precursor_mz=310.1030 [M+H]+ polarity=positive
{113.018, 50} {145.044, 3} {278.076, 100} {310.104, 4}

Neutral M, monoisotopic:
309.0947
Give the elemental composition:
C14H16FN3O2S
Fragmentation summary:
278.076 C13H13FN3OS+
Which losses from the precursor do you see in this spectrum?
CH4O (methanol) to 278.076
Tentative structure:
c1(F)ccccc1CCNC(=O)Nc1nc(COC)cs1
Common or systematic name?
1-[2-(2-fluorophenyl)ethyl]-3-[4-(methoxymethyl)-1,3-thiazol-2-yl]urea
MS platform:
Bruker timsTOF Pro 2
Collision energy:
20 eV
Collision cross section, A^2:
169.2
